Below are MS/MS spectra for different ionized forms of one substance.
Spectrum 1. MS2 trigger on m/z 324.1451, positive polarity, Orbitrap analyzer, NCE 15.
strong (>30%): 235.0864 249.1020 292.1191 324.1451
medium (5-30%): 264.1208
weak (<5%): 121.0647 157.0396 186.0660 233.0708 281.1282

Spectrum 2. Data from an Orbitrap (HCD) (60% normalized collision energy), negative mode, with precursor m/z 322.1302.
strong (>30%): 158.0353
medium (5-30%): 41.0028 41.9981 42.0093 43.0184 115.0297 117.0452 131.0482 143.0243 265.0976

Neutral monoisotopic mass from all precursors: 323.1378 from 324.1451 as [M+H]+, 323.1375 from 322.1302 as [M-H]-.
Formula	C17H17N5O2
Fragments	from the [M-H]- precursor, 43.0184 C2H3O-, 41.9981 CNO-, 41.0028 C2HO-
Smiles	COC(C(=O)Nc1cccc(-c2nnnn2C)c1)c1ccccc1
